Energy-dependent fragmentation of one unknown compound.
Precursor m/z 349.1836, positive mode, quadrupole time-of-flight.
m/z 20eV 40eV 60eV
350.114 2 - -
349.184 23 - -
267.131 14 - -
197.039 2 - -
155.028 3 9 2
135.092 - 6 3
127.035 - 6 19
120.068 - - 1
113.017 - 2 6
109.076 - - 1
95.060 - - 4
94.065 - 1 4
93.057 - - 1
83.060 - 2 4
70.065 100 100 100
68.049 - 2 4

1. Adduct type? [M+H]+
2. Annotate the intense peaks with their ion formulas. 267.131 C14H17F2N2O+; 127.035 C7H5F2+; 70.065 C4H8N+
3. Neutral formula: C18H22F2N4O
4. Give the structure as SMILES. CC(CNC(=O)N1CCCC1c1cnn(C)c1)c1ccc(F)cc1F
